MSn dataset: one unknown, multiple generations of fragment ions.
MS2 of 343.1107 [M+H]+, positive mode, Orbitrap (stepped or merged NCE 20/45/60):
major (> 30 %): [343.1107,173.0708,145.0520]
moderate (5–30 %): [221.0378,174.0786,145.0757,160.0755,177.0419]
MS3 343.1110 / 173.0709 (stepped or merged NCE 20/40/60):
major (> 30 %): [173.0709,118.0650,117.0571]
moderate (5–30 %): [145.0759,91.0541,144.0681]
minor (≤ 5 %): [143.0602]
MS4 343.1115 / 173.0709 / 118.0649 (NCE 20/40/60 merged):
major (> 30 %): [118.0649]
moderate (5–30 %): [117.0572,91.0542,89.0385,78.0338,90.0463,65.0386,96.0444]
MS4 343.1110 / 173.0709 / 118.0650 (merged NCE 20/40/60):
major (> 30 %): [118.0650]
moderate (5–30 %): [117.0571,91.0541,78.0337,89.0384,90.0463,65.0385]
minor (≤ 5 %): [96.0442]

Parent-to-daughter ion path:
C18H19N2O3S+, minus C8H10O2S gives C10H9N2O+, minus C2HNO gives C8H8N+
C18H19N2O3S+, minus C8H10O2S gives C10H9N2O+, minus C2HNO gives C8H8N+
1. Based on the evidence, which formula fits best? C18H18N2O3S
2. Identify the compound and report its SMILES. Cc1cccc(CS(=O)(=O)NCc2ccc(-c3ccco3)nc2)c1
